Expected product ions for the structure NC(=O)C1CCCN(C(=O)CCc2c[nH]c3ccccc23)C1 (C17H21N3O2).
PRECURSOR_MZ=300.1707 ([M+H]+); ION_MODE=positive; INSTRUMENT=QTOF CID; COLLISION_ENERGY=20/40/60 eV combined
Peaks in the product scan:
m/z | Intensity | annotation
:-: | :-: | :-:
84.081 | 0.19 | C5H10N+
112.076 | 0.22 | C6H10NO+
129.103 | 0.51 | C6H13N2O+
130.066 | 1.00 | C9H8N+
172.076 | 0.07 | C11H10NO+
283.144 | 0.07 | C17H19N2O2+
300.171 | 0.20 | C17H22N3O2+
